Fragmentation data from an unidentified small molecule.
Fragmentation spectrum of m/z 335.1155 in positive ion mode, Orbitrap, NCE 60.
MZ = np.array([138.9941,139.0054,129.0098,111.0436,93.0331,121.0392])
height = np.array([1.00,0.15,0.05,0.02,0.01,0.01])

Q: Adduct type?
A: [M+H]+
Q: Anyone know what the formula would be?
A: C17H19ClN2O3
Q: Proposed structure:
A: CC12CCC(C(=O)N(NC(=O)c3ccccc3Cl)C1=O)C2(C)C
